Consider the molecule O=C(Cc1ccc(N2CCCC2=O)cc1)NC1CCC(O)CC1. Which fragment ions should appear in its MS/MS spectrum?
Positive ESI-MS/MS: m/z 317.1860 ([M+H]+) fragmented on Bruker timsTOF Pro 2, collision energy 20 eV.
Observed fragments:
       peak Product m/z   rel_int %
-----------------------------------
          1     81.0703           4
          2     98.0968          46
          3    174.0917          28
          4    202.0869          26
          5    219.1128          45
          6    299.1760         100
          7    317.1865           4
